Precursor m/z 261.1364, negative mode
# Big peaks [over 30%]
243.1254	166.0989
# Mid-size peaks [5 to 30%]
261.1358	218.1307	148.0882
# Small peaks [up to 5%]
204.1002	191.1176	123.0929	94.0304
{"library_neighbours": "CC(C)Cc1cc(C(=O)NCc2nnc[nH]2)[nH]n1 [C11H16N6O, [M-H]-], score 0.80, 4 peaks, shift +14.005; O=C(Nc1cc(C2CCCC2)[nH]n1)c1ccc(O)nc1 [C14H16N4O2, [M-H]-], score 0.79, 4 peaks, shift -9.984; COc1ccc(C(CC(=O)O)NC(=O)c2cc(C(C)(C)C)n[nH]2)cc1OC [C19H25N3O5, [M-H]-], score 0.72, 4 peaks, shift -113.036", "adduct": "[M-H]-", "neutral_mass": "262.1430", "formula": "C13H18N4O2", "fragments": "243.1254 C13H15N4O-; 218.1307 C12H16N3O-; 166.0989 C8H12N3O-", "groups": "amide, pyrazole, alkyne", "smiles": "C#CCC(NC(=O)c1cc(CC(C)C)n[nH]1)C(N)=O", "instrument": "Bruker timsTOF Pro 2", "collision_energy": "20 eV", "ccs": "167.9"}
